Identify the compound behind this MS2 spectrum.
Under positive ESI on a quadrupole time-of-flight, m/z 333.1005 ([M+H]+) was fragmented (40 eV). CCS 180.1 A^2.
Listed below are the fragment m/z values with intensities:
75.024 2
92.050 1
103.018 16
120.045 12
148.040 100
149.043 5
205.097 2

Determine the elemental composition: C17H17ClN2O3. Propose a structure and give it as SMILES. c1ccc(Cl)c(OC(C)CNC(=O)c2ccc(C(N)=O)cc2)c1.
